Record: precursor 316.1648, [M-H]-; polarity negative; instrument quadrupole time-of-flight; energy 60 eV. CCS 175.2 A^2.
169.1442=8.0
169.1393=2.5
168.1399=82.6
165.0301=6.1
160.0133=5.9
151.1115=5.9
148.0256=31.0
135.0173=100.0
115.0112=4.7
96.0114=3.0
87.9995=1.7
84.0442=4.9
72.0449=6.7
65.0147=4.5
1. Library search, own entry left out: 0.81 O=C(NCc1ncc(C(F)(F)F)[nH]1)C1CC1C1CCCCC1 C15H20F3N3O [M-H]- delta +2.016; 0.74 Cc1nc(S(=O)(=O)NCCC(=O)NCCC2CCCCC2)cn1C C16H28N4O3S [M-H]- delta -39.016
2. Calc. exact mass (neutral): 317.1715
3. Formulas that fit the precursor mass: C15H22F3N3O (+1.8 ppm), C12H24ClN7O (-3.2 ppm), C13H27F3NO2P (-3.4 ppm), C8H19F4N9 (+6.7 ppm), C12H23N5O5 (+6.8 ppm); 23 CHNOPSFCl formulas within 10 ppm
4. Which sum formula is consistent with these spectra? C15H22F3N3O
5. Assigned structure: CC1CCC(C)(C(=O)NCc2nc(C(F)(F)F)c[nH]2)C1(C)C
